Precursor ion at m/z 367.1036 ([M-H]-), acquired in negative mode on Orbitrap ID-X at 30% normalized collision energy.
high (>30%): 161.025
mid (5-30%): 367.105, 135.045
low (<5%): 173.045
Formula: C17H20O9
Fragments: 161.025 C9H5O3-, 135.045 C8H7O2-
Smiles: C1(OC(=O)C=Cc2ccc(O)c(O)c2)CC(O)(C(=O)OC)CC(O)C1O
Reported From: Sinoadina racemosa, Chimarrhis turbinata and 16 more
